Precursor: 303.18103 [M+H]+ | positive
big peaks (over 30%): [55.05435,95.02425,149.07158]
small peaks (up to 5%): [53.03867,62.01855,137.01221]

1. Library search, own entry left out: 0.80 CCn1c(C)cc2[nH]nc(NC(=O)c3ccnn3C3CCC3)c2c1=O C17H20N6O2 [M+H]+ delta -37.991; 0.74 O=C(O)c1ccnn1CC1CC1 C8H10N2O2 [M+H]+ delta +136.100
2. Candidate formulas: C16H22N4O2 (-1.7 ppm), C11H22F4N4O (+2.6 ppm), C11H25F3N4S (-4.8 ppm); 10 CHNOPSFCl formulas within 5 ppm
3. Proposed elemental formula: C16H22N4O2
4. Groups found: amide, lactam, piperidine, pyrazole
5. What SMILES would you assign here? CN1CC2C(CCCN2C(=O)c2cnn(C3CCC3)c2)C1=O
6. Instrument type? Orbitrap ID-X
7. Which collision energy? NCE 60%
